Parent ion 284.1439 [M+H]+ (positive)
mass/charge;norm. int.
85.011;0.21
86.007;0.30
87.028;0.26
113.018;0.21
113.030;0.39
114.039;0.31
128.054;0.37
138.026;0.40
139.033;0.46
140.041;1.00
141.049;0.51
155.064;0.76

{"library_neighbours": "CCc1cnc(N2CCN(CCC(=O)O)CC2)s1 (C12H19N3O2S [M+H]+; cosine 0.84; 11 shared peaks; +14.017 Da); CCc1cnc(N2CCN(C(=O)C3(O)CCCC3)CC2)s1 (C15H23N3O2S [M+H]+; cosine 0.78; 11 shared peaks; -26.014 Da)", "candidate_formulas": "C13H21N3O2S (+4.2 ppm), C12H23ClFNO3 (+5.6 ppm), C11H23FNO4P (+6.2 ppm), C15H19F2NO2 (-6.2 ppm); 20 CHNOPSFCl formulas within 10 ppm", "formula": "C13H21N3O2S", "precursor_ion": "C13H22N3O2S+", "groups": "carboxylic acid, tertiary amine, piperazine, thiazole", "smiles": "CCc1cnc(N2CCN(CCCC(=O)O)CC2)s1", "instrument": "Bruker timsTOF Pro 2", "collision_energy": "60 eV"}
